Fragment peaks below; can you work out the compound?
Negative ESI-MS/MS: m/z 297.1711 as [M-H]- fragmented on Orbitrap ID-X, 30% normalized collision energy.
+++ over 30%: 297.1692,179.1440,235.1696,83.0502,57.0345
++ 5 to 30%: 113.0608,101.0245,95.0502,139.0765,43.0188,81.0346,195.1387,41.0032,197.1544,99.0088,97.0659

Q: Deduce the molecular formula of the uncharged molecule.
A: C16H26O5
Q: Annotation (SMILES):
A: CC(O)CCCC=CC1CC(O)CC1C(O)C=CC(=O)O
Q: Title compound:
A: 4-Epi-7-epi-brefeldin A seco-acid
